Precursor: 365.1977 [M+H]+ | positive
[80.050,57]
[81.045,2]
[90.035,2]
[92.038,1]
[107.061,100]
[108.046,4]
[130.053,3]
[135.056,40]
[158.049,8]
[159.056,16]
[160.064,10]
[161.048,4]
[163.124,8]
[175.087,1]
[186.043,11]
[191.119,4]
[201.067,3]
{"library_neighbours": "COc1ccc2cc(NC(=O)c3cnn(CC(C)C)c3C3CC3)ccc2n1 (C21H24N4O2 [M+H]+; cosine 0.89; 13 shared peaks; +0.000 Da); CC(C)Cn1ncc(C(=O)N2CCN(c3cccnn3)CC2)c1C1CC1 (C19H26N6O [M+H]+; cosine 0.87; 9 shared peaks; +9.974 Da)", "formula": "C21H24N4O2", "smiles": "COc1ccc(NC(=O)c2cnn(CC(C)C)c2C2CC2)c2cccnc12", "instrument": "Bruker timsTOF Pro 2", "collision_energy": "60 eV", "ccs": "196.6"}
